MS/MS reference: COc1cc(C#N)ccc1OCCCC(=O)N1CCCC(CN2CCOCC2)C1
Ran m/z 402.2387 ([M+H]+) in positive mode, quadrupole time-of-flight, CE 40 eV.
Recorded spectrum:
mass_to_charge:69.034; ab:5 / mass_to_charge:96.081; ab:3 / mass_to_charge:98.097; ab:83 / mass_to_charge:100.076; ab:100 / mass_to_charge:102.092; ab:3 / mass_to_charge:140.108; ab:10 / mass_to_charge:150.056; ab:17 / mass_to_charge:162.056; ab:4 / mass_to_charge:166.123; ab:9 / mass_to_charge:168.139; ab:10 / mass_to_charge:176.071; ab:5 / mass_to_charge:185.166; ab:50 / mass_to_charge:218.082; ab:52 / mass_to_charge:253.192; ab:55 / mass_to_charge:315.172; ab:6 / mass_to_charge:402.240; ab:79
Collision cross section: 192.7
